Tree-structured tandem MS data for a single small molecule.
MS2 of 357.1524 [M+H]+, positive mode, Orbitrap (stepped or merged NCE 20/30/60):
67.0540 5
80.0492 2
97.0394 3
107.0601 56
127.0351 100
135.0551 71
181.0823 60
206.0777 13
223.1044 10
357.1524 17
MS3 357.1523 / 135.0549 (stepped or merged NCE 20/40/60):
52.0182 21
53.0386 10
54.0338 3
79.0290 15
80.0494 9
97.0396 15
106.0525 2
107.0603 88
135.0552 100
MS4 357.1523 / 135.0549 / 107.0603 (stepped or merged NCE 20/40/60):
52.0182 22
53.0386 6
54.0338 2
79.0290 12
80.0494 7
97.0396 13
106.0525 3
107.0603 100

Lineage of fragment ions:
C19H19F2N4O+, minus C12H12F2N2 gives C7H7N2O+, minus CO gives C6H7N2+
Molecular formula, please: C19H18F2N4O
Elucidated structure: Fc1ccc(C2(c3noc(CCc4cnccn4)n3)CCCC2)c(F)c1
